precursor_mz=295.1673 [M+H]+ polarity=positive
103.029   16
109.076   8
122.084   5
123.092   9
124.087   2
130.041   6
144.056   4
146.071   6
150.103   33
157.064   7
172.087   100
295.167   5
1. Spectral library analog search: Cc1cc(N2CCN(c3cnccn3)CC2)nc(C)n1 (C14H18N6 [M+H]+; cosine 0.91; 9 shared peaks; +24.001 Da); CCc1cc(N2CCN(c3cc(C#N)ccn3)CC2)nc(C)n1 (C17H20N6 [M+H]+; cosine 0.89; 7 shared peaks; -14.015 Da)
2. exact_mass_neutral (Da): 294.1593
3. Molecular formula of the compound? C16H18N6
4. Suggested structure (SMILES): Cc1cc(N2CCN(c3cc(C#N)ccn3)CC2)nc(C)n1
5. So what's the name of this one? 2-[4-(2,6-dimethylpyrimidin-4-yl)piperazin-1-yl]pyridine-4-carbonitrile
6. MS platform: Bruker timsTOF Pro 2
7. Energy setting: 40 eV
8. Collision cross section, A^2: 178.7
